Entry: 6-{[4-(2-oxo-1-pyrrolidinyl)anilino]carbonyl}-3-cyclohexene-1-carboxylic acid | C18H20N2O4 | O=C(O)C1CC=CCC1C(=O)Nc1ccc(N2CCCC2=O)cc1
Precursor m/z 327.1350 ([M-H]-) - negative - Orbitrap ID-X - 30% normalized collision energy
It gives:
| m/z | rel. int. |
|---|---|
| 107.0496 | 12 |
| 133.0289 | 4 |
| 151.0391 | 100 |
| 175.0867 | 54 |
| 281.1281 | 4 |
| 283.1441 | 52 |
| 309.1232 | 15 |
| 327.1337 | 22 |
